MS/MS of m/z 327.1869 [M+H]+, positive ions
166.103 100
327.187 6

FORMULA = C20H23FN2O
FRAGMENTS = 166.103 C10H13FN+
SMILES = O=C(NCCCc1ccccc1)NCC1(c2ccc(F)cc2)CC1
INSTRUMENT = Orbitrap ID-X
COLLISION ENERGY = 20% (normalized)
